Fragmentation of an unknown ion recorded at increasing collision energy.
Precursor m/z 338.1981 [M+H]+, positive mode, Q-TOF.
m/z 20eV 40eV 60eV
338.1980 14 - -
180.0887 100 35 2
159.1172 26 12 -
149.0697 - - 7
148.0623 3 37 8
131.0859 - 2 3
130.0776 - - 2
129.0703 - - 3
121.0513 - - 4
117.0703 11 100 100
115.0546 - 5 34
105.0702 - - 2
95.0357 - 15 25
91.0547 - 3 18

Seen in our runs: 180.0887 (C7H10N5O+) tops the low-energy scan, 117.0703 (C9H9+) tops the high-energy scan.
Q: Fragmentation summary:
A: 180.0887 C7H10N5O+, 159.1172 C12H15+, 148.0623 C6H6N5+, 117.0703 C9H9+, 115.0546 C9H7+, 91.0547 C7H7+
Q: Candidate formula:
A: C19H23N5O
Q: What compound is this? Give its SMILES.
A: COCc1cc(NC2c3ccccc3CCCC2C)n2ncnc2n1
